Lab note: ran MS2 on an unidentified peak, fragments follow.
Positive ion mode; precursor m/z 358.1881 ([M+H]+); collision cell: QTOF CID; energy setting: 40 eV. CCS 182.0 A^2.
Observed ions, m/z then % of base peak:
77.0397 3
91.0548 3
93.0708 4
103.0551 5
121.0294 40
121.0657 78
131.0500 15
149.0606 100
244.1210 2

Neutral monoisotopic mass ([M+H]+): 358.1881 - 1.0073 = 357.1808 Da
Formula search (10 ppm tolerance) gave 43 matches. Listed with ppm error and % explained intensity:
C15H24FN5O4 -1.1 ppm, 100%
C18H23N5O3 +2.1 ppm, 100%
C16H28N3O4P -2.6 ppm, 100%
C12H25F2N5O5 -4.3 ppm, 100%
C13H24ClN9O +4.4 ppm, 100%
Parsimony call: C18H23N5O3 (+2.1 ppm, RDBE 10) beats C15H24FN5O4, which covers the fragments equally but needs more heteroatom kinds.
Product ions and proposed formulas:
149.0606 C9H9O2+, loss of C9H15N5O
131.0500 C9H7O+, loss of C9H17N5O2
121.0657 C8H9O+, loss of C10H15N5O2
121.0294 C7H5O2+, loss of C11H19N5O
103.0551 C8H7+, loss of C10H17N5O3
93.0708 C7H9+, loss of C11H15N5O3
It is 1-(2-ethoxybenzoyl)-N-[(4-methyl-4H-1,2,4-triazol-3-yl)methyl]pyrrolidine-2-carboxamide, C18H23N5O3; SMILES string CCOc1ccccc1C(=O)N1CCCC1C(=O)NCc1nncn1C.
